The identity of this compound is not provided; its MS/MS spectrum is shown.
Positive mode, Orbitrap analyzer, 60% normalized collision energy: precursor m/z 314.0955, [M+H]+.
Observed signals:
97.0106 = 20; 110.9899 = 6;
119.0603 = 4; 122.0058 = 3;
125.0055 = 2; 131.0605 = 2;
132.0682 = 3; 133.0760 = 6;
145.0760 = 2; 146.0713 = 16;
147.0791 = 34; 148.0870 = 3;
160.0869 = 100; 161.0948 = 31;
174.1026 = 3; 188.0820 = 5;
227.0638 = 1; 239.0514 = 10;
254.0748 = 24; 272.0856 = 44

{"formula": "C16H15N3O2S", "smiles": "CC(=O)N=c1n(C)c2ccccc2n1CC(=O)c1cccs1"}
